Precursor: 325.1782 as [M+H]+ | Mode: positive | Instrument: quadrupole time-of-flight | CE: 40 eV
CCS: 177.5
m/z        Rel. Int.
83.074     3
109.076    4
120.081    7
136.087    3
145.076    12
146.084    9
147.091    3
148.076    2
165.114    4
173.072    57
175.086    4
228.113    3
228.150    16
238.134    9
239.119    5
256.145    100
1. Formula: C17H20N6O
2. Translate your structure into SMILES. Cc1ccc2nc(CN3CCCCC3c3nnc[nH]3)cc(=O)n2c1
3. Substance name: 7-methyl-2-{[2-(4H-1,2,4-triazol-3-yl)piperidin-1-yl]methyl}-4H-pyrido[1,2-a]pyrimidin-4-one
